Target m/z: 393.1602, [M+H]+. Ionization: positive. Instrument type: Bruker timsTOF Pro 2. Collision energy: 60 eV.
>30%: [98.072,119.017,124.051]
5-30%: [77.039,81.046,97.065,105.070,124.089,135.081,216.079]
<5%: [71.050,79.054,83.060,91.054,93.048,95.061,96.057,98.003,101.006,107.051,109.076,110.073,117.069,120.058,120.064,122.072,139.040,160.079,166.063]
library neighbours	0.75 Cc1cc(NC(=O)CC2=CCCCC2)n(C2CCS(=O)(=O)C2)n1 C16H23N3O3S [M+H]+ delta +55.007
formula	C18H24N4O4S
precursor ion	C18H25N4O4S+
fragments	124.051 C5H6N3O+; 119.017 C4H7O2S+; 98.072 C4H8N3+
smiles	COc1ccc(CCNC(=O)Nc2cc(C)nn2C2CCS(=O)(=O)C2)cc1
name	3-[1-(1,1-dioxo-1lambda6-thiolan-3-yl)-3-methyl-1H-pyrazol-5-yl]-1-[2-(4-methoxyphenyl)ethyl]urea
